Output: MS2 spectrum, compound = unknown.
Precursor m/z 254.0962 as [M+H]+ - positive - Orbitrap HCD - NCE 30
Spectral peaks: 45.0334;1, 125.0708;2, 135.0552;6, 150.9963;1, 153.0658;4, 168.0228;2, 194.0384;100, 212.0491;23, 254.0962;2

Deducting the [M+H]+ adduct from the precursor gives 254.0962 - 1.0073 = 253.0889 Da.
9 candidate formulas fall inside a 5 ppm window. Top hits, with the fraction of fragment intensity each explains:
C19H11N -0.9 ppm, 17%
C11H15N3O2S +1.7 ppm, 100%
C10H17ClFNO3 +3.3 ppm, 92%
C9H17FNO4P +4.0 ppm, 92%
Fragments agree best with C11H15N3O2S, which has 6 rings plus double bonds and a +1.7 ppm error.
Fragments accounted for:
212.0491 C8H10N3O2S+, loss of propene (C3H6)
194.0384 C8H8N3OS+, loss of C3H8O
Verdict: Verdiperstat, formula C11H15N3O2S, SMILES c12cc[nH]c1c(=O)[nH]c(=S)n2CCOC(C)C.
